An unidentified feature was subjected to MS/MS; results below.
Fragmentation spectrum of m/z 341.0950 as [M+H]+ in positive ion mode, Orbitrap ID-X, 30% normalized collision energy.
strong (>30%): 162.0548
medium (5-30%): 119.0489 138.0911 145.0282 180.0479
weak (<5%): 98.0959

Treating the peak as [M+H]+ leaves a neutral of 341.0950 - 1.0073 = 340.0877 Da.
5 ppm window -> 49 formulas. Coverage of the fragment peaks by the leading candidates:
C18H16N2O3S -1.3 ppm, 100%
C12H17N6O2PS +1.7 ppm, 100%
C11H13FN8O2S +3.2 ppm, 100%
Rather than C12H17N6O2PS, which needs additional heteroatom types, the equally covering C18H16N2O3S is selected (-1.3 ppm, RDBE 12).
Explained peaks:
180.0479 C9H10NOS+, loss of C9H7NO2
162.0548 C9H8NO2+, loss of C9H9NOS
145.0282 C9H5O2+, loss of C9H12N2OS
138.0911 C8H12NO+, loss of C10H5NO2S
119.0489 C8H7O+, loss of C10H10N2O2S
Which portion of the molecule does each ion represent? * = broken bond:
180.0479 *C(=S)Nc1cc(C)c(C)cc1O
162.0548 *NC(=O)c1cc2ccccc2o1
145.0282 *C(=O)c1cc2ccccc2o1
138.0911 *Nc1cc(C)c(C)cc1O
Final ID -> c12ccccc1oc(C(=O)NC(=S)Nc1cc(C)c(C)cc1O)c2 | C18H16N2O3S
